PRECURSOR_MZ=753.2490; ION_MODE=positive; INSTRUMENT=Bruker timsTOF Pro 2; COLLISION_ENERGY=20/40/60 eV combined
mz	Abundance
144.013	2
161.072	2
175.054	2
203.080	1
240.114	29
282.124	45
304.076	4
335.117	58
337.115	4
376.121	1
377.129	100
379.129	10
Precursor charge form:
[2M+H]+
Formula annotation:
C17H20N4O4S
Composition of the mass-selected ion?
C34H41N8O8S2+
Predicted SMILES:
CNS(=O)(=O)c1cc(C(=O)Nc2ccc3c(c2)CCN3C(C)=O)n(C)c1
